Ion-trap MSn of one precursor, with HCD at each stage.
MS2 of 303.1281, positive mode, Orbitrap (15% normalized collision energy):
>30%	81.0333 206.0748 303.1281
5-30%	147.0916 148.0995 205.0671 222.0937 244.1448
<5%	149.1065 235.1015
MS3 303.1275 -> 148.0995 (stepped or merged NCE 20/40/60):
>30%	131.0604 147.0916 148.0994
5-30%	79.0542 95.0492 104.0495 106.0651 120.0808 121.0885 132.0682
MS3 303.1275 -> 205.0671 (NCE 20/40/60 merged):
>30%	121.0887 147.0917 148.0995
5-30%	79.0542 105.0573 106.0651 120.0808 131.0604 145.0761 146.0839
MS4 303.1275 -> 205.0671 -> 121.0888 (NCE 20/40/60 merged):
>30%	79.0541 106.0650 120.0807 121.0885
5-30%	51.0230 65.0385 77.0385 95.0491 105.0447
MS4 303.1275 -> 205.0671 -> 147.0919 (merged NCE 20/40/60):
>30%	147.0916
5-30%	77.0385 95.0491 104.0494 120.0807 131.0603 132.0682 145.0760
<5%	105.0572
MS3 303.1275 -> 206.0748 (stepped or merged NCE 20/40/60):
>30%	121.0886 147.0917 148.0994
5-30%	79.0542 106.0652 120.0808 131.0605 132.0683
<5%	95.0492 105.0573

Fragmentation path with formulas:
C15H19N4OS+ -(C6H7N2OS)-> C9H12N2+
C15H19N4OS+ -(C5H7NO)-> C10H12N3S+
Note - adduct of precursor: [M+H]+
Identify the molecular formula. C15H18N4OS
Propose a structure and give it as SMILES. CN(C)c1ccc(C=NNC(=S)NCc2ccco2)cc1
